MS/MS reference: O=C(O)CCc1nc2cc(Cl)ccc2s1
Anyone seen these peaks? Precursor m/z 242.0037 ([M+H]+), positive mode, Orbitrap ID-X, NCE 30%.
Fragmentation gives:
#ProductMz  Abund
181.983  27
195.998  45
223.993  100
242.004  2
